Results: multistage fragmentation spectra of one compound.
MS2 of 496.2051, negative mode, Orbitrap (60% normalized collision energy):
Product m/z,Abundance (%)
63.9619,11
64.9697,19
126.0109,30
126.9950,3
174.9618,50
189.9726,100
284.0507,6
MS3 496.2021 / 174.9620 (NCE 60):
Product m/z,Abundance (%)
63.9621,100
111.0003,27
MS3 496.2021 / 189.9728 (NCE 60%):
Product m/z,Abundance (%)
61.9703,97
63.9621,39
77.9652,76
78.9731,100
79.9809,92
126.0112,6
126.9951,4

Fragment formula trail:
C24H35ClN3O4S-, minus C18H31N3O2 gives C6H4ClO2S-
C24H35ClN3O4S-, minus C18H30N2O2 gives C6H5ClNO2S-
{"adduct": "[M-H]-", "formula": "C24H36ClN3O4S", "smiles": "CC(C)C(NC(=O)C1CCC(CNS(=O)(=O)c2ccc(Cl)cc2)CC1)C(=O)N1CCCCC1"}
